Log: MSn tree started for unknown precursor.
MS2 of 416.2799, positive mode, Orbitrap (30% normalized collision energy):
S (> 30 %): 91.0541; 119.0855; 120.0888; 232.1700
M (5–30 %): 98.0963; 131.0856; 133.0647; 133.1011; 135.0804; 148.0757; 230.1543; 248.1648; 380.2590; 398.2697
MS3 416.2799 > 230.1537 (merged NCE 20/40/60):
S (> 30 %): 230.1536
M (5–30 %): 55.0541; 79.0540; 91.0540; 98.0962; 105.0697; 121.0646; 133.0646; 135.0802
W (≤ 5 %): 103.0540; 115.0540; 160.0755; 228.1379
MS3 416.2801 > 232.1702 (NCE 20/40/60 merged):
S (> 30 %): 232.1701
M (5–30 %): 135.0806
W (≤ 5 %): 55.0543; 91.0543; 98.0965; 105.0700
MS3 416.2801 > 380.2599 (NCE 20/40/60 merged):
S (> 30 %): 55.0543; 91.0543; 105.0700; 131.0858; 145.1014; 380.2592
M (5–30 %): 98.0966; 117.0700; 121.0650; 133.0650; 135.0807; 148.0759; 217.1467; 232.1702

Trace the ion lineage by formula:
C25H38NO4+ -(C10H18O3)-> C15H20NO+
C25H38NO4+ -(C10H16O3)-> C15H22NO+
C25H38NO4+ -(H4O2)-> C25H34NO2+
1. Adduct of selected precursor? [M+H]+
2. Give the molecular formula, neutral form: C25H37NO4
3. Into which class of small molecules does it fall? Benzenoids > Benzene and substituted derivatives > Benzyl alcohols
4. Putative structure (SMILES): OCc1cc(C(O)CNCCCCCCOCCCCc2ccccc2)ccc1O
5. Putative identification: salmeterol
